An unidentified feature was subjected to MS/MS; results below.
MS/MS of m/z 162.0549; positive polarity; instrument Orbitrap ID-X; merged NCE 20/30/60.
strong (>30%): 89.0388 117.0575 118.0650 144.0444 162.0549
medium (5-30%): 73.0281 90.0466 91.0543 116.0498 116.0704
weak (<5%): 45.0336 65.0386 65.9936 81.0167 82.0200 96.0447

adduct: [M+H]+
neutral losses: H2O (water) to 144.0444, CO2 (carbon dioxide) to 118.0650
formula: C9H7NO2
rdbe: 7
groups: carboxylic acid; pyridine
smiles: O=C(O)c1ccn2ccccc12
name: Indolizine-1-carboxylic acid
